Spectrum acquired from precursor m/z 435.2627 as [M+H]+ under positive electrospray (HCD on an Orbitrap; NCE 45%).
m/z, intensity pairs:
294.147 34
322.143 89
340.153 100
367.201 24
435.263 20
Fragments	367.201 C18H23N8O+, 322.143 C16H16N7O+, 294.147 C15H16N7+
Formula	C23H30N8O
Rdbe	13
Class	Organoheterocyclic compounds > Diazinanes > Piperazines
Smiles	CN(C)C(=O)c1cc2cnc(Nc3ccc(N4CCNCC4)cn3)nc2n1C1CCCC1
Name	Ribociclib
